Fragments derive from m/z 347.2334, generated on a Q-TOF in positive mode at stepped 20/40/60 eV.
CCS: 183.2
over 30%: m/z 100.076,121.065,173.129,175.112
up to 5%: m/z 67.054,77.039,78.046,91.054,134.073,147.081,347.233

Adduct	[M+H]+
Neutral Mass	346.2256
Precursor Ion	C20H31N2O3+
Formula	C20H30N2O3
Rdbe	7
Groups	amide, methoxy, tertiary amine, benzene ring, morpholine
Smiles	c1(OC)ccc(C2(NC(=O)C(C)CN3CCOCC3)CCCC2)cc1
